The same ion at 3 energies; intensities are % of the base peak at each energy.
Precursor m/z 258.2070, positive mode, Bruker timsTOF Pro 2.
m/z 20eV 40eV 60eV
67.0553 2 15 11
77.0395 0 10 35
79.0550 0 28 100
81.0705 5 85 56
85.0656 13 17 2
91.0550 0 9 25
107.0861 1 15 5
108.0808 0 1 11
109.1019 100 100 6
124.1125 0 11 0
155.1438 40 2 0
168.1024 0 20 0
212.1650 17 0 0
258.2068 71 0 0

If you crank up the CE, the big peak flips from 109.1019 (C8H13+) to 79.0550 (C6H7+).
ADDUCT	[M+H]+
FORMULA	C14H27NO3
SMILES	CCOC1CC(N(C)CCC(=O)O)C1(CC)CC
NAME	3-[(3-ethoxy-2,2-diethylcyclobutyl)(methyl)amino]propanoic acid
